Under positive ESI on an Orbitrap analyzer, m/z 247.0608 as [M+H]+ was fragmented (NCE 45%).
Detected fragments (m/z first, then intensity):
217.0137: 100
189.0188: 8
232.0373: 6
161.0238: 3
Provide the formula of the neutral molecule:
C13H10O5
NP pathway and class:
Shikimates and Phenylpropanoids; Coumarins
Putative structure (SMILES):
COc1c2ccoc2c(OC)c2oc(=O)ccc12
Which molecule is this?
Isopimpinellin
Taxa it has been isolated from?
Apium graveolens, Toddalia asiatica, Ruta graveolens and others
